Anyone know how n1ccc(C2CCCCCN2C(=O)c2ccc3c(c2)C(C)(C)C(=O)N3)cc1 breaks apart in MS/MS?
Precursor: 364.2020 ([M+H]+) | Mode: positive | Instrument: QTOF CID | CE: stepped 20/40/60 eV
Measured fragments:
[80.0502, 0.025]
[117.0582, 0.034]
[132.0816, 0.028]
[147.0944, 0.022]
[160.0766, 0.122]
[173.0483, 0.035]
[175.1241, 0.295]
[177.1387, 0.037]
[188.0717, 0.374]
[364.2038, 1.000]
